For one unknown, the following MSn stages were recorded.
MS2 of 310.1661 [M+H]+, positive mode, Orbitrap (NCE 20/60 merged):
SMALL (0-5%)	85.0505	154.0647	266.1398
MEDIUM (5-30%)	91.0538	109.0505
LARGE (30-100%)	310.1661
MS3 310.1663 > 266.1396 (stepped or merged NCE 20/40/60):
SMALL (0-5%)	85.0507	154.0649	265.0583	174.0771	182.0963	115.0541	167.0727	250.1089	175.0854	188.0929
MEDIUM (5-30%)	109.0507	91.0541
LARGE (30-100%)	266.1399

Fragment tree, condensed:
C17H20N5O+ -(C2H4O)-> C15H16N5+
1. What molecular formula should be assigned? C17H19N5O
2. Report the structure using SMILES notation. c1nc2nc(C)c(Cc3ccccc3)c(N3CCOCC3)n2n1
